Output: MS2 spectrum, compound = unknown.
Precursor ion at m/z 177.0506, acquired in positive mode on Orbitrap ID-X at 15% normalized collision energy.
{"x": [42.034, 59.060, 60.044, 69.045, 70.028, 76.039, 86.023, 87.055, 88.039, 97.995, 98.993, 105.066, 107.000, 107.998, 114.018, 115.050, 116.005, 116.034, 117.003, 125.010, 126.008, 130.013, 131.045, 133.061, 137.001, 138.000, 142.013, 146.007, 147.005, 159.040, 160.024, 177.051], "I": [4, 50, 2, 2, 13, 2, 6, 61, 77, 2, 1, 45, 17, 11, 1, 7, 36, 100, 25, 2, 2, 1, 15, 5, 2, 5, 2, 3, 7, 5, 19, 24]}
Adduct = [M+H]+
Formula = C5H8N2O5
Class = Carboxylic acids and derivatives / Amino acids, peptides, and analogues
Name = Dencichin
Smiles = NC(CNC(=O)C(=O)O)C(=O)O
